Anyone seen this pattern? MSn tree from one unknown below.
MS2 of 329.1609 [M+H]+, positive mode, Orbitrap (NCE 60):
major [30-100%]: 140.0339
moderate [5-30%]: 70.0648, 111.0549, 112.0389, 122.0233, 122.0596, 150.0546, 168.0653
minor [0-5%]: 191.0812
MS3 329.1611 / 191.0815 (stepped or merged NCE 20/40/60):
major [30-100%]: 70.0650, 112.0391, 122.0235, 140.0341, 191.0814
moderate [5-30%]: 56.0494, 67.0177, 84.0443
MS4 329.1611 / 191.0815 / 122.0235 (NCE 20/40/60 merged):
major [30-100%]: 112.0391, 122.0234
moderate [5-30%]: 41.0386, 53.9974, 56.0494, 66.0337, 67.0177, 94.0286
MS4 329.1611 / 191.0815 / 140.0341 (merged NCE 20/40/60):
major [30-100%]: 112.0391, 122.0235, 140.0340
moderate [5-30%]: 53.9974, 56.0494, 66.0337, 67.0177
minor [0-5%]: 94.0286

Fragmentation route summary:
C17H21N4O3+, minus C7H10N2O gives C10H11N2O2+, minus C4H7N gives C6H4NO2+
Formula	C17H20N4O3
Smiles	C1CC(Oc2ccc(C)nn2)CN1C(=O)c1cccnc1OCC
